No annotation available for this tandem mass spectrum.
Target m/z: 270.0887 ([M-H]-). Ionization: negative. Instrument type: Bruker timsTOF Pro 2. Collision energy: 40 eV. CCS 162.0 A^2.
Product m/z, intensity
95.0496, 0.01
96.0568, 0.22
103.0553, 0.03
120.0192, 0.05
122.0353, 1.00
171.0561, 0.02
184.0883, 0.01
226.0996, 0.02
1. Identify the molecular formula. C14H13N3O3
2. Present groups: lactone; amide; benzene ring; pyrazole
3. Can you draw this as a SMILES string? Cc1cc(NC(=O)C2Cc3ccccc3C(=O)O2)[nH]n1
